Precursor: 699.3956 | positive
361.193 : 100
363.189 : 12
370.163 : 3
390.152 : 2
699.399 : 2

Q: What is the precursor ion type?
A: [2M+Na]+
Q: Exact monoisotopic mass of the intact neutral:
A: 338.2028
Q: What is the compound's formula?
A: C18H30N2O2S
Q: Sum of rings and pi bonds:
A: 5
Q: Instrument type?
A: Bruker timsTOF Pro 2
Q: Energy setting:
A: 20 eV
Q: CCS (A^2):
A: 266.4
